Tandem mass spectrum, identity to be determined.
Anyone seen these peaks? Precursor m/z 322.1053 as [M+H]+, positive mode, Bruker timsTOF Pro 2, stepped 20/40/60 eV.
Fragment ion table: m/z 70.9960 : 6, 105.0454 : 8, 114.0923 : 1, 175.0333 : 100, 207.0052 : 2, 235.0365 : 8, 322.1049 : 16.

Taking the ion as [M+H]+, the neutral mass is 322.1053 - 1.0073 = 321.0980 Da.
Mass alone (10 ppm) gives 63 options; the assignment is C15H19N3OS2, error +3.3 ppm, RDBE 8.
Sub-formulas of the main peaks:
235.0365 C11H11N2S2+, loss of morpholine (C4H9NO)
175.0333 C9H7N2S+, loss of C6H13NOS
70.9960 C3H3S+, loss of C12H17N3OS
Give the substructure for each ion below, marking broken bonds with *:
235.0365 *CCSCc1csc(-c2ccccn2)n1
175.0333 *Cc1csc(-c2ccccn2)n1
70.9960 *CCSC*
Hit: 4-[2-({[2-(pyridin-2-yl)-1,3-thiazol-4-yl]methyl}sulfanyl)ethyl]morpholine, C15H19N3OS2, c1ccc(-c2nc(CSCCN3CCOCC3)cs2)nc1
